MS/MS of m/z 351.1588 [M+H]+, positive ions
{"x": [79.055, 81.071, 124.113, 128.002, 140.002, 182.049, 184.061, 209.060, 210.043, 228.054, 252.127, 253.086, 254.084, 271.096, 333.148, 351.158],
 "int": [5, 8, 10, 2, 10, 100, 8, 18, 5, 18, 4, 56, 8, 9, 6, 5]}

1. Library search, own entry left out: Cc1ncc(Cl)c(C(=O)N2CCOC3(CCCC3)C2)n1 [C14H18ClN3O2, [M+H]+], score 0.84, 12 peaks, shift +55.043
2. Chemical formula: C17H23ClN4O2
3. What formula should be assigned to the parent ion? C17H24ClN4O2+
4. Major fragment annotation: 271.096 C11H16ClN4O2+; 253.086 C11H14ClN4O+; 182.049 C8H9ClN3+; 140.002 C5H3ClN3+; 124.113 C8H14N+
5. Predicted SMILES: C1CCC2(C1)CN(C(=O)c1nc(N3CCCC3)ncc1Cl)CCO2
6. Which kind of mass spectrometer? Bruker timsTOF Pro 2
7. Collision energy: 40 eV
8. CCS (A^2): 183.9
